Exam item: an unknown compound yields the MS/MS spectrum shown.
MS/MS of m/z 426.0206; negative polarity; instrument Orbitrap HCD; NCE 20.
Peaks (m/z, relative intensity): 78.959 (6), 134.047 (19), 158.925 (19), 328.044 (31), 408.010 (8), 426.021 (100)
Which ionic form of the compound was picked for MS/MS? [M-H]-. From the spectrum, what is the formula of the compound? C10H15N5O10P2. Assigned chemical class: Nucleosides, nucleotides, and analogues > Purine nucleotides > Purine ribonucleotides. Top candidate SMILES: Nc1ncnc2c1ncn2C1OC(COP(=O)(O)OP(=O)(O)O)C(O)C1O. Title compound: Adenosine 5'-diphosphate. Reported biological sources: Arabidopsis thaliana, Homo sapiens, Escherichia coli and others.
